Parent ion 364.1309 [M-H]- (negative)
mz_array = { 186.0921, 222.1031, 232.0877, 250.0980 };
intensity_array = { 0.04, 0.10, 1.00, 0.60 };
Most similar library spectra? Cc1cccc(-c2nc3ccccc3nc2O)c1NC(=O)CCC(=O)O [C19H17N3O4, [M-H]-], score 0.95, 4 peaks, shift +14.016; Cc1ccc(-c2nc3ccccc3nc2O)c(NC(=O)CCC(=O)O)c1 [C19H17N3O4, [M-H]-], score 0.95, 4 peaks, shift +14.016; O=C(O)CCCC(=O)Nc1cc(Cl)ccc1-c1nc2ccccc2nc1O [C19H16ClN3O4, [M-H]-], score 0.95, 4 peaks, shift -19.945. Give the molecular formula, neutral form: C20H19N3O4. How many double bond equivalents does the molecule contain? 13. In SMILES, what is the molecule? Cc1ccc(-c2nc3ccccc3nc2O)c(NC(=O)CCCC(=O)O)c1. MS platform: Bruker timsTOF Pro 2. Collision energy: 40 eV. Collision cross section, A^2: 188.3.
